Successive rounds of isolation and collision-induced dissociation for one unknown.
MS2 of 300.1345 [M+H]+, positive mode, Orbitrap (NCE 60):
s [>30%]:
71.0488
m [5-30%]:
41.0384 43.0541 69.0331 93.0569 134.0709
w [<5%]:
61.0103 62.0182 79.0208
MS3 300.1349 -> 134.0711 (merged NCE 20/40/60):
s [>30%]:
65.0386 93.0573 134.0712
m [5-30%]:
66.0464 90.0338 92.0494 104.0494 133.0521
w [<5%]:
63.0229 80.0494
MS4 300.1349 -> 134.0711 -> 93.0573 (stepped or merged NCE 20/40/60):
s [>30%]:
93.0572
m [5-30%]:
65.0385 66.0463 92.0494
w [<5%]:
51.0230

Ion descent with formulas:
C16H18N3O3+ -(C9H10O3)-> C7H8N3+ -(CHN2)-> C6H7N+
Question: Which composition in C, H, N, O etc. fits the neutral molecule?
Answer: C16H17N3O3
Question: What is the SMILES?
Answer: O=C(Nc1cccc(-c2noc(C3CCCO3)n2)c1)C1CC1
